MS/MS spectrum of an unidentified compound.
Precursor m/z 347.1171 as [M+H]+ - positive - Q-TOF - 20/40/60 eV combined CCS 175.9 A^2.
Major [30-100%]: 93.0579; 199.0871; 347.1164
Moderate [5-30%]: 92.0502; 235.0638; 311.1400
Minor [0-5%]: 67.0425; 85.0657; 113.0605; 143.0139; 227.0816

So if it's [M+H]+, the molecule itself is 347.1171 - 1.0073 = 346.1098 Da.
89 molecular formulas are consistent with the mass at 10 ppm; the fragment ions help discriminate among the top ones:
C8H20ClFN8O2S -1.2 ppm, 98%
C11H19ClN8OS +2.1 ppm, 99%
C10H21Cl2FN6O2 +3.2 ppm, 100%
C9H21ClFN6O3P +3.7 ppm, 98%
C18H19ClN2O3 +4.1 ppm, 100%
Parsimony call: C18H19ClN2O3 (+4.1 ppm, RDBE 10) beats C10H21Cl2FN6O2, which covers the fragments equally but needs more heteroatom kinds.
Product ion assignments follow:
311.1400 C18H19N2O3+, loss of hydrogen chloride (ClH)
235.0638 C12H12ClN2O+, loss of C6H8O2
199.0871 C12H11N2O+, loss of C6H9ClO2
93.0579 C6H7N+, loss of C12H13ClNO3
92.0502 C6H6N+, loss of C12H14ClNO3
Proposed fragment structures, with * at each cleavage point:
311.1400 *c1cc(NC(=O)C2CCCOC2)ccc1OCc1cccnc1
235.0638 *Nc1ccc(OCc2cccnc2)c(Cl)c1
199.0871 *Nc1ccc(OCc2cccnc2)c(*)c1
93.0579 *Cc1cccnc1
What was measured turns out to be C(Oc1ccc(NC(=O)C2CCCOC2)cc1Cl)c1cccnc1, i.e. C18H19ClN2O3.
